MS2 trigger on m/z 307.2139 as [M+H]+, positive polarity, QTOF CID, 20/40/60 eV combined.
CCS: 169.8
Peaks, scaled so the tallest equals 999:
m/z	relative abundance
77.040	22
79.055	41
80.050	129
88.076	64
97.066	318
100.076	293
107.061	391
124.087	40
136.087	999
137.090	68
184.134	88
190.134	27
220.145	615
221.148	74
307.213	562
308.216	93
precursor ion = C16H27N4O2+
diagnostic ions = 100.076 = methylene-morpholinium
formula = C16H26N4O2
groups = tertiary amine, aniline nitrogen, morpholine
smiles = C(Nc1nc(C)cnc1C)C1(N2CCOCC2)CCCOC1
